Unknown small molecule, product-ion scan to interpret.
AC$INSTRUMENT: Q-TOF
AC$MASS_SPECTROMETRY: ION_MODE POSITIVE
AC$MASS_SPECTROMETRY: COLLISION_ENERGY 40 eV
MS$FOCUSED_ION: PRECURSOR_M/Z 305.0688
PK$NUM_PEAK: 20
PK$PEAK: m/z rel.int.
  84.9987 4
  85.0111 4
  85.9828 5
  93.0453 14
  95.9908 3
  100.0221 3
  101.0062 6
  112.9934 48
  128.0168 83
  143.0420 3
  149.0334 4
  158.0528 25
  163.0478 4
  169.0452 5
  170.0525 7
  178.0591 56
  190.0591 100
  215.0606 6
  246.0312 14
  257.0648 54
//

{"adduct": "[M+H]+", "formula": "C11H11F3N4OS", "groups": "methoxy, aniline nitrogen, pyrimidine, trifluoromethyl", "smiles": "COc1cc(CN(C)c2nccc(C(F)(F)F)n2)sn1"}
